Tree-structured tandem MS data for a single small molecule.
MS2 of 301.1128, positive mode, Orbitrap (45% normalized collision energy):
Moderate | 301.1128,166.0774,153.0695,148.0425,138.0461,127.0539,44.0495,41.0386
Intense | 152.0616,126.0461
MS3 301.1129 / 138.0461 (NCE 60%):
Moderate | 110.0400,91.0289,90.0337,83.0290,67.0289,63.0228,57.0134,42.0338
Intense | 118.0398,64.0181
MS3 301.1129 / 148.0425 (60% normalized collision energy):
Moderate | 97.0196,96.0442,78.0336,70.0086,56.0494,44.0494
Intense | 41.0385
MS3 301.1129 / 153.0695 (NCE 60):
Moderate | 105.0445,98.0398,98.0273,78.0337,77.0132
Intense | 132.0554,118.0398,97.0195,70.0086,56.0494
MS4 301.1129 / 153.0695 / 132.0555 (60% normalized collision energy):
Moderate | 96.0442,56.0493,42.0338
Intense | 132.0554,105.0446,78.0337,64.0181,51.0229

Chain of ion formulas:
C12H18FN4O2S+, minus C6H13NO2S gives C6H5FN3+
C12H18FN4O2S+, minus C7H8FN3 gives C5H10NO2S+
Q: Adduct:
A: [M+H]+
Q: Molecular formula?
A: C12H17FN4O2S
Q: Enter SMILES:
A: CN(CC1CN(c2ncncc2F)C1)S(=O)(=O)C1CC1
Q: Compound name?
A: N-{[1-(5-fluoropyrimidin-4-yl)azetidin-3-yl]methyl}-N-methylcyclopropanesulfonamide
